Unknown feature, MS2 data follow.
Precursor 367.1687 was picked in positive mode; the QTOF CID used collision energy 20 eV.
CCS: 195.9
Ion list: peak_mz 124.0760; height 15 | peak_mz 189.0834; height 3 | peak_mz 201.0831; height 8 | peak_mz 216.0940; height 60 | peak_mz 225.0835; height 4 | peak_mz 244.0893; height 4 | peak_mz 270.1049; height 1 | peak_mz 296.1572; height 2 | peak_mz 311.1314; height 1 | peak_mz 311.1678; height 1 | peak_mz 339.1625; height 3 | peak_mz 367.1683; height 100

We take [M+H]+, so the intact neutral weighs 367.1687 - 1.0073 = 366.1614 Da.
Elemental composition C19H19FN6O (+2.7 ppm, RDBE 13), picked from 75 formulas within 10 ppm.
Working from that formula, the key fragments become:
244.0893 C13H11FN3O+, loss of C6H9N3
216.0940 C12H11FN3+, loss of C7H9N3O
201.0831 C12H10FN2+, loss of C7H10N4O
189.0834 C11H10FN2+, loss of C8H10N4O
Pieces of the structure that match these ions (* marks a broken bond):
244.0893 *C(=O)N1CCc2c(ncn2-c2ccc(F)cc2)C1
216.0940 *N1CCc2c(ncn2-c2ccc(F)cc2)C1
201.0831 *CCc1c(C*)ncn1-c1ccc(F)cc1
Hence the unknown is O=C(c1cn(C2CCC2)nn1)N1CCc2c(ncn2-c2ccc(F)cc2)C1, corresponding to C19H19FN6O.
